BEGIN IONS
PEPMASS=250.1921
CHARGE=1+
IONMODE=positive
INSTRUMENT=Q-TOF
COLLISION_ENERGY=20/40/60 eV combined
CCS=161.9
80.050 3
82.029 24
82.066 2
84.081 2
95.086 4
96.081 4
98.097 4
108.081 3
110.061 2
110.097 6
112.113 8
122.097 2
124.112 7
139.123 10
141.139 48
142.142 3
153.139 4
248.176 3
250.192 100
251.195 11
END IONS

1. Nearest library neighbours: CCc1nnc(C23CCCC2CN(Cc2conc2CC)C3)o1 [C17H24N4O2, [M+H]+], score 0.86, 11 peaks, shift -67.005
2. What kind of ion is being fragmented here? [M+H]+
3. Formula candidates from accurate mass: C11H24FN3O2 (-1.7 ppm), C14H23N3O (+2.9 ppm), C12H28NO2P (-3.8 ppm), C13H28ClNO (-4.5 ppm), C7H20FN9 (+9.0 ppm)
4. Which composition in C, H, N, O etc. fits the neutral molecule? C14H23N3O
5. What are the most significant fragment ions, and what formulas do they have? 141.139 C8H17N2+; 139.123 C8H15N2+; 124.112 C8H14N+; 112.113 C7H14N+; 110.097 C7H12N+; 96.081 C6H10N+; 95.086 C7H11+; 82.029 C4H4NO+
6. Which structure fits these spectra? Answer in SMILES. C1NCCCC12CCN(Cc1conc1CC)C2
7. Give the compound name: 2-[(3-ethyl-1,2-oxazol-4-yl)methyl]-2,7-diazaspiro[4.5]decane
